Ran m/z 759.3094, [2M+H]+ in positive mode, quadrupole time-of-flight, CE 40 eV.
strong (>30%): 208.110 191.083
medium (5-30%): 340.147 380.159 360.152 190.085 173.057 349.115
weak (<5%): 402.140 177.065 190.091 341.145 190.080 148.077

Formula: C19H20F3N3O2
Fragments: 360.152 C19H20F2N3O2+, 173.057 C9H8F3+
Rdbe: 10
Groups: amide, urea, benzene ring, trifluoromethyl
Smiles: CNC(=O)c1cccc(CNC(=O)NC(C)c2ccc(C(F)(F)F)cc2)c1
